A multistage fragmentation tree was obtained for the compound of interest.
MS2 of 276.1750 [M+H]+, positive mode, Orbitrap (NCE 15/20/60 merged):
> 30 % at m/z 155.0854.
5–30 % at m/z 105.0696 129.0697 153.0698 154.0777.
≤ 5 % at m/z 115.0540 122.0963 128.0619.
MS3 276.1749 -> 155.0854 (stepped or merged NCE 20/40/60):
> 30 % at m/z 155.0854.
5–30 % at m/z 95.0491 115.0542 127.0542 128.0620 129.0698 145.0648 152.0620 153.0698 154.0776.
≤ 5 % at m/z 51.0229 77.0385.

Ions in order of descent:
C20H22N+ -(C8H11N)-> C12H11+
FORMULA: C20H21N
SMILES: c1(C(C)NC(C)c2ccccc2)cccc2ccccc12
